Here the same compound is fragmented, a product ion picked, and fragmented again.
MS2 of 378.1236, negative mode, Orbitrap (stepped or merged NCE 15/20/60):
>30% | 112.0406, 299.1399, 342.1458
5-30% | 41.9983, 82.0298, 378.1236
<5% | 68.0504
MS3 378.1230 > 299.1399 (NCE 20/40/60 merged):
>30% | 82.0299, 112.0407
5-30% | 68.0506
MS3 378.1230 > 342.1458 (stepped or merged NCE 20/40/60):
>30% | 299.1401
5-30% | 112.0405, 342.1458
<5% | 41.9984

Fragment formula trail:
C18H21ClN3O4- -(ClH)-> C18H20N3O4-
Which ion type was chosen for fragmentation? [M+Cl]-
Determine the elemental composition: C18H21N3O4
SMILES: c1(C(=O)NCc2cn(CCO)c(=O)[nH]c2=O)ccc2c(c1)CCCC2
